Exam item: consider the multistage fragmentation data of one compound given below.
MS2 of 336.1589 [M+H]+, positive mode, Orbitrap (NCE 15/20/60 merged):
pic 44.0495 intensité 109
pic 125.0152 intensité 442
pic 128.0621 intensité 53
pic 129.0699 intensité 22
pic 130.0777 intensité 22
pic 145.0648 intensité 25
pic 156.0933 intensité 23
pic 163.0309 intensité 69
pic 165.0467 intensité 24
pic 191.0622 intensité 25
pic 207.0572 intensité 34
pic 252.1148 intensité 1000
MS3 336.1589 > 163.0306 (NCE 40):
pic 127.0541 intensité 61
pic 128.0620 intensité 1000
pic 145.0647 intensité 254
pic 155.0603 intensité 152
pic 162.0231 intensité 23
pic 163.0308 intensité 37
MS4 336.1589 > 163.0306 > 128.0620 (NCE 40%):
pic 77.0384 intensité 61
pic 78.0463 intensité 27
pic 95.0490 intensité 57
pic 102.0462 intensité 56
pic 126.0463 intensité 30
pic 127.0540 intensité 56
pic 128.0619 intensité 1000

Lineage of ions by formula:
C16H23ClN5O+ -(C6H15N5O)-> C10H8Cl+ -(Cl)-> C10H8+
{"formula": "C16H22ClN5O", "smiles": "CC(NCC1(c2ccc(Cl)cc2)CCOCC1)c1nnnn1C"}
